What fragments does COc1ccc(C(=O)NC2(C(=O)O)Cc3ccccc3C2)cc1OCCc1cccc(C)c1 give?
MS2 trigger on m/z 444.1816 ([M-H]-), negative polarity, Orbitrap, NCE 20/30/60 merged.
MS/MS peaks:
41.9982  88 CNO- / 108.0214  107 / 115.0551  249 C9H7- / 123.0449  46 C7H7O2- / 130.0660  41 C9H8N- / 151.0274  149 / 158.0609  35 C10H8NO- / 159.0449  182 C10H7O2- / 166.0508  185 C8H8NO3- / 265.0740  29 C16H11NO3- / 267.0894  98 C16H13NO3- / 280.0973  33 C17H14NO3- / 282.1126  176 C17H16NO3- / 284.1282  114 C17H18NO3- / 400.1904  179 C26H26NO3- / 444.1801  1000 C27H26NO5-
